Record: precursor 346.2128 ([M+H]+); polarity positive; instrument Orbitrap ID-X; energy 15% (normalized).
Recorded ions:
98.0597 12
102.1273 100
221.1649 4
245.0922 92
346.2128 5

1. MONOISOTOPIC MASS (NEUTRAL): 345.2052
2. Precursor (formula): C19H28N3O3+
3. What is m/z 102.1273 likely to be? C6H16N+
4. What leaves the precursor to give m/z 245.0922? C6H15N
5. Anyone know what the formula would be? C19H27N3O3
6. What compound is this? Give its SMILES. CCCN(C(=O)c1ccccc1NC(=O)C1CCCC(=O)N1)C(C)C
